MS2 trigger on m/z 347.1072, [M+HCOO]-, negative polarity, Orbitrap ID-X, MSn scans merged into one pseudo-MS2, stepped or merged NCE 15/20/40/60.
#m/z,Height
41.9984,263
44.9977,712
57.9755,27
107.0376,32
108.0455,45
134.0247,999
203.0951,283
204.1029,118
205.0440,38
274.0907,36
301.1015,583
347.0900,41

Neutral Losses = CH2O2 (formic acid from the adduct) to 301.1015
Formula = C16H18N2O2S
Rdbe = 9
Groups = amide, benzene ring, thiazole
Smiles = O=C(Nc1cccc(OCc2cscn2)c1)C1CCCC1
